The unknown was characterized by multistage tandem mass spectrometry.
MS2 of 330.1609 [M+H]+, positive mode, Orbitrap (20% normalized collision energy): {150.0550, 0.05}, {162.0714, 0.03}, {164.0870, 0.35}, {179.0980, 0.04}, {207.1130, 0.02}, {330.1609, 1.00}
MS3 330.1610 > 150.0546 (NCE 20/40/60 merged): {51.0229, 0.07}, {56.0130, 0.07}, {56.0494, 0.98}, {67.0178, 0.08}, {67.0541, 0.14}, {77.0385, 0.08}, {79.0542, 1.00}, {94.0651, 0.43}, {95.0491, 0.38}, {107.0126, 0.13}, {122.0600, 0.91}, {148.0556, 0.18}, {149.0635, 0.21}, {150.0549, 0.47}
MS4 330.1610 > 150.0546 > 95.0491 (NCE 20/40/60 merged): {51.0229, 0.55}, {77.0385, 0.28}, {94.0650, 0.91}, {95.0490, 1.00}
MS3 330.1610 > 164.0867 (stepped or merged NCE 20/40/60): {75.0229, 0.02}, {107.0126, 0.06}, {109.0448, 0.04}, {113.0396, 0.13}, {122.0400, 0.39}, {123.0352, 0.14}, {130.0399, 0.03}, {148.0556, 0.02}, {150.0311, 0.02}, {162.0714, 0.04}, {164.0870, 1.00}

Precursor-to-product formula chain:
C18H21FN3O2+ -(C10H13FN2)-> C8H8NO2+ -(C2HNO)-> C6H7O+
C18H21FN3O2+ -(C8H10N2O2)-> C10H11FN+
Formula: C18H20FN3O2
Name: 6-ethyl-N-[1-(2-fluorophenyl)pyrrolidin-3-yl]-2-oxo-1,2-dihydropyridine-4-carboxamide
Smiles: C(C)c1cc(C(=O)NC2CCN(c3ccccc3F)C2)cc(=O)[nH]1
